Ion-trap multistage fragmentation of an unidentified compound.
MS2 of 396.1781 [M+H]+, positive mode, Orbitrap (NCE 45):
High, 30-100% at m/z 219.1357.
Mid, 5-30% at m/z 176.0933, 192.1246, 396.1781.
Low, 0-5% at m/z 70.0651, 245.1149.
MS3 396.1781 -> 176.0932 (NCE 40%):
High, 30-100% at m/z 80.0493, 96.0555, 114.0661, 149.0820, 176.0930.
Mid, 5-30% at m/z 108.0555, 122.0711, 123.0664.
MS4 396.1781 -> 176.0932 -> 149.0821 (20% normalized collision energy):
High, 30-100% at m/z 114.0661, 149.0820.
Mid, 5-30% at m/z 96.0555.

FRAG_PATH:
C19H22N7O3+ -(C11H12N2O3)-> C8H10N5+ -(CHN)-> C7H9N4+
Formula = C19H21N7O3
Smiles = Cc1nnc2cc(N3CCN(C(=O)Nc4ccc5c(c4)OCCO5)CC3)cnn12
Name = N-(2,3-DIHYDRO-1,4-BENZODIOXIN-6-YL)-4-{3-METHYL-[1,2,4]TRIAZOLO[4,3-B]PYRIDAZIN-7-YL}PIPERAZINE-1-CARBOXAMIDE
